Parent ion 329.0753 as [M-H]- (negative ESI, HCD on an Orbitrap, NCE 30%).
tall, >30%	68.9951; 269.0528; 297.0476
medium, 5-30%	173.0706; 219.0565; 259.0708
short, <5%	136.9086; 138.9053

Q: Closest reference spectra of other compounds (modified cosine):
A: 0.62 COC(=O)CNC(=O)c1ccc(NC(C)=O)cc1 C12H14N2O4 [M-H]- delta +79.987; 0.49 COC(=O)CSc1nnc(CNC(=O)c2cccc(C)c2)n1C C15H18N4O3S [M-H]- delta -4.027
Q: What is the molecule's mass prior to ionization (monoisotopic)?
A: 330.0827
Q: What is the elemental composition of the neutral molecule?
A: C14H13F3N2O4
Q: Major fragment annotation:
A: 259.0708 C11H10F3N2O2-, 68.9951 CF3-
Q: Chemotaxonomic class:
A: Pyrazoles
Q: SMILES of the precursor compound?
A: COC(=O)C(O)(c1c(C)[nH]n(-c2ccccc2)c1=O)C(F)(F)F
